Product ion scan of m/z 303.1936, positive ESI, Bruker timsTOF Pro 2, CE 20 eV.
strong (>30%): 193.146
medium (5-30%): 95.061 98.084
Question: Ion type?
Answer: [M+H]+
Question: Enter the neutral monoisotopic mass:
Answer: 302.1855
Question: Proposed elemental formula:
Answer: C15H22N6O
Question: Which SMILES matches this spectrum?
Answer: c1(C2CC2)noc(C2CN(Cc3ccnn3C)CCN2C)n1
